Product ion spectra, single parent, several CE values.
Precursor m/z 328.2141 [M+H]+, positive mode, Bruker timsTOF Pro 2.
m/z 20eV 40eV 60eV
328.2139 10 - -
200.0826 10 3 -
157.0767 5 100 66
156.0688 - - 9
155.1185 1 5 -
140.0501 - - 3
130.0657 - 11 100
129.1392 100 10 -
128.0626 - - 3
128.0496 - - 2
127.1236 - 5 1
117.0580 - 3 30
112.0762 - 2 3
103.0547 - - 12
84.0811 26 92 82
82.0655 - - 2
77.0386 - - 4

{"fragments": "200.0826 C11H10N3O+, 157.0767 C10H9N2+, 129.1392 C7H17N2+, 117.0580 C8H7N+, 84.0811 C5H10N+", "formula": "C18H25N5O", "smiles": "CN(C)C1CCCN(C(=O)NCc2ccccc2-n2cccn2)C1"}
